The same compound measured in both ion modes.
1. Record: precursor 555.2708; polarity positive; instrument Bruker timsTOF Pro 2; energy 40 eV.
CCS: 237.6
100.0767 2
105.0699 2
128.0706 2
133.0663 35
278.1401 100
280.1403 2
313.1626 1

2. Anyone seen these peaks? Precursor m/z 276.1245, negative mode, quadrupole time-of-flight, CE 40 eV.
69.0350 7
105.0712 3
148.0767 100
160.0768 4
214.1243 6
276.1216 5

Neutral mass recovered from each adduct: 277.1318 from 555.2708 as [2M+H]+; 277.1318 from 276.1245 as [M-H]-.
What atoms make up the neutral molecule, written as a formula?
C15H19NO4
Fragmentation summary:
from the [M-H]- precursor, 214.1243 C14H16NO-, 160.0768 C10H10NO-, 148.0767 C9H10NO-, 69.0350 C4H5O-
What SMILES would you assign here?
c1cc(C(=O)N2CCC(O)(C(=O)O)CC2)cc(C)c1C
